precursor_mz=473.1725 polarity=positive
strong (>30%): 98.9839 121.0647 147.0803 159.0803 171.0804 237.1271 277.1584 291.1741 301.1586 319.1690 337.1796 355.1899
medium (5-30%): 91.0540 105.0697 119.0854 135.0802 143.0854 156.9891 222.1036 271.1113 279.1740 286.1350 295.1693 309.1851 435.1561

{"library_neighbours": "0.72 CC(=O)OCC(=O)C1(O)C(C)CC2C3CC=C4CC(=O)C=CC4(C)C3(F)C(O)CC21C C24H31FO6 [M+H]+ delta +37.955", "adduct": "[M+H]+", "candidate_formulas": "C17H23ClF2N10O2 (-2.1 ppm), C22H30FO8P (-2.1 ppm), C16H30Cl2F4N4O3 (+4.5 ppm), C17H28N8O4S2 (-4.8 ppm); 157 CHNOPSFCl formulas within 5 ppm", "formula": "C22H30FO8P", "precursor_ion": "C22H31FO8P+", "rdbe": "8", "smiles": "C12CC(C)C(O)(C(=O)COP(=O)(O)O)C1(C)CC(O)C1(F)C2CCC2=CC(=O)C=CC21C", "instrument": "Orbitrap ID-X, MSn scans merged into one pseudo-MS2", "collision_energy": "merged NCE 15/20/40/60"}
